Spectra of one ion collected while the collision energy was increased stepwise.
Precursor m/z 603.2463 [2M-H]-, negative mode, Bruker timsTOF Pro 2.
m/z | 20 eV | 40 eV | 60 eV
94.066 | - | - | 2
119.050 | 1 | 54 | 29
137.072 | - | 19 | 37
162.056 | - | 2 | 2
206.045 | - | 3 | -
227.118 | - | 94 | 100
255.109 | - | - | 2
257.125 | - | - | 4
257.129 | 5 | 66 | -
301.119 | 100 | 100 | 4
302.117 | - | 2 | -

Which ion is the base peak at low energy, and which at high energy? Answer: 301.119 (C16H17N2O4-) and 227.118 (C14H15N2O-), respectively.
Annotated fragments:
301.119 C16H17N2O4-; 257.129 C15H17N2O2-; 227.118 C14H15N2O-; 137.072 C7H9N2O-; 119.050 C8H7O-
Formula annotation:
C16H18N2O4
Compound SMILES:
COc1ccc(CNC(=O)C2(C#N)CCCC2)cc1C(=O)O
Identify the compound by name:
5-{[(1-cyanocyclopentyl)formamido]methyl}-2-methoxybenzoic acid
